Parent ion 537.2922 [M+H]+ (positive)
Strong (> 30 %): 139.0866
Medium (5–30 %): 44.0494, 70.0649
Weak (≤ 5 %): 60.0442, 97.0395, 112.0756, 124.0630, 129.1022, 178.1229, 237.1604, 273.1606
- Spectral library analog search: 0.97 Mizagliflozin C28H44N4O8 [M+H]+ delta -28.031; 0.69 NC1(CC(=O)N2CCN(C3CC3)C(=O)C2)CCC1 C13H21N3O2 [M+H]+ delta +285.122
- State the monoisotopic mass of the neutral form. 536.2846
- Possible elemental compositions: C26H40N4O8 (+0.6 ppm), C20H41FN10O2S2 (+1.8 ppm), C16H41FN10O7S (-2.8 ppm), C22H39F3N8O2S (-3.6 ppm); 131 CHNOPSFCl formulas within 5 ppm
- Neutral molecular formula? C26H40N4O8
- Fragment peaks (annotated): 178.1229 C11H16NO+, 139.0866 C7H11N2O+, 129.1022 C6H13N2O+, 70.0649 C4H8N+, 44.0494 C2H6N+
- Hydrogen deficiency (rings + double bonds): 9
- Best-matching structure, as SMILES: Cc1cc(OCCCNCCC(N)=O)ccc1Cc1c(OC2OC(CO)C(O)C(O)C2O)n[nH]c1C(C)C
- Which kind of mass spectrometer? Orbitrap ID-X
- Energy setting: NCE 60%
